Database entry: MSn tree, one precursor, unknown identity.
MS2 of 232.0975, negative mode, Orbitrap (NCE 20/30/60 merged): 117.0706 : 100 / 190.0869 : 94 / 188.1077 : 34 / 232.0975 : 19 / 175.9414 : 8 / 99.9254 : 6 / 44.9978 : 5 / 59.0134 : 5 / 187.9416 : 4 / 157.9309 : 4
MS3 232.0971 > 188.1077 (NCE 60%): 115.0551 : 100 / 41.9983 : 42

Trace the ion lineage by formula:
C13H14NO3- -(CO2)-> C12H14NO-
{"adduct": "[M-H]-", "formula": "C13H15NO3", "class": "Organoheterocyclic compounds / Tetrahydroisoquinolines", "smiles": "O=C(O)CC1c2ccccc2CCN1C(C)=O"}
